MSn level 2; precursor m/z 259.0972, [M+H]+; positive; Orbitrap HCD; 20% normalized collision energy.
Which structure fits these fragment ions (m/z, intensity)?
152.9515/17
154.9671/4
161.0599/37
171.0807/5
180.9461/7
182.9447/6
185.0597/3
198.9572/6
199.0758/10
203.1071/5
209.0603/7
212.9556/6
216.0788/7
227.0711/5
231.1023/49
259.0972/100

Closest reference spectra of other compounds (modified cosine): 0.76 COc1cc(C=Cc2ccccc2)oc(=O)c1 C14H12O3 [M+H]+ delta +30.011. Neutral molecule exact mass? 258.0892. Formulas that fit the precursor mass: C8H20ClN2O3P (-0.3 ppm), C10H17F3O2S (-0.8 ppm), C7H16ClFN4O3 (+1.7 ppm), C12H15FO5 (-1.7 ppm), C15H14O4 (+2.8 ppm); 11 CHNOPSFCl formulas within 5 ppm. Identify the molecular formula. C15H14O4. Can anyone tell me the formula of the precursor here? C15H15O4+. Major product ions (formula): 231.1023 C14H15O3+, 209.0603 C14H9O2+, 199.0758 C13H11O2+. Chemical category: Phenylpropanoids and polyketides > Kavalactones. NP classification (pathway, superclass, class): Shikimates and Phenylpropanoids > Styrylpyrones. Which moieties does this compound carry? methoxy, benzene ring. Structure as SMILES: COc1ccc(C=Cc2cc(OC)cc(=O)o2)cc1. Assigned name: Yangonin. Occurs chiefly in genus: Piper.
